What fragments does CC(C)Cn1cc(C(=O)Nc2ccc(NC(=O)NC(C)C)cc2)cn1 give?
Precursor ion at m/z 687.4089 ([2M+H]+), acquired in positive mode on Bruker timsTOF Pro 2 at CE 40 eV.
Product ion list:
**MAJOR [30-100%]** 344.208 [C18H26N5O2+]
**MODERATE [5-30%]** 285.135 [C15H17N4O2+]
**MINOR [0-5%]** 258.149	259.155 [C14H19N4O+]
